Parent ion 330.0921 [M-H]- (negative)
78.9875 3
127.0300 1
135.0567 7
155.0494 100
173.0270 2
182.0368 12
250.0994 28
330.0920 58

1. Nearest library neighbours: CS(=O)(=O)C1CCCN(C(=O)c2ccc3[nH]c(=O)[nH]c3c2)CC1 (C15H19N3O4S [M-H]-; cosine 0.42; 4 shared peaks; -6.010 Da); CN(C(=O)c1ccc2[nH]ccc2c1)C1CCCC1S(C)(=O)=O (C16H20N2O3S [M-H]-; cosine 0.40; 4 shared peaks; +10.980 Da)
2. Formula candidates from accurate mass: C16H17N3O3S (+0.9 ppm), C14H19FNO5P (+2.7 ppm), C8H22ClN7OS2 (-6.6 ppm), C11H23FNO5PS (-7.5 ppm), C10H22ClN3O5S (+7.6 ppm); 65 CHNOPSFCl formulas within 10 ppm
3. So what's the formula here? C16H17N3O3S
4. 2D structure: CS(=O)(=O)C1(c2nc(-c3cccc4[nH]ccc34)no2)CCCC1
5. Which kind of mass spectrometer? Bruker timsTOF Pro 2
6. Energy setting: 20/40/60 eV combined
7. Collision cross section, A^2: 184.1
